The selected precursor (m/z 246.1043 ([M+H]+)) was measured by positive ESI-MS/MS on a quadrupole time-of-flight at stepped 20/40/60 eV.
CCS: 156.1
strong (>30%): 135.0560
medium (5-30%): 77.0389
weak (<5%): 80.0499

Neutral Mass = 245.0964
Formula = C13H12FN3O
Precursor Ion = C13H13FN3O+
Fragments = 135.0560 C7H7N2O+, 77.0389 C6H5+
Diagnostic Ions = 77.0389 = phenyl
Groups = amide; benzene ring; pyrazole; aryl fluoride
Name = 5-cyclopropyl-N-(3-fluorophenyl)-1H-pyrazole-3-carboxamide
Smiles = O=C(Nc1cccc(F)c1)c1cc(C2CC2)[nH]n1
